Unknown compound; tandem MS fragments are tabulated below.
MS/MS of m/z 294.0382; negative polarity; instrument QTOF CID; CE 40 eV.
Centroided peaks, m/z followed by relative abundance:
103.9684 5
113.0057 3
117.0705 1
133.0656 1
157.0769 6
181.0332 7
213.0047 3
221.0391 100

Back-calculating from [M-H]-, 294.0382 + 1.0073 yields a neutral mass of 295.0455 Da.
Searched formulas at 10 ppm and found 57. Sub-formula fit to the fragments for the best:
C12H13N3O2S2 +1.9 ppm, 100%
C9H14FN3O3S2 -2.0 ppm, 100%
C10H18NO3PS2 -3.7 ppm, 100%
C11H18ClNO2S2 -4.3 ppm, 100%
Tied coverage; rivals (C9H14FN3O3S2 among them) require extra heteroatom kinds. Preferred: C12H13N3O2S2, +1.9 ppm, RDBE 8.
Explaining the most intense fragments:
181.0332 C9H9O2S-, loss of C3H3N3S
113.0057 C5H5OS-, loss of C7H7N3OS
Annotation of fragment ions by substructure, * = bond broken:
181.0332 *S(=O)(=O)c1ccc2c(c1)CCC2
Taken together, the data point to Cc1nnc(NS(=O)(=O)c2ccc3c(c2)CCC3)s1 (C12H13N3O2S2).
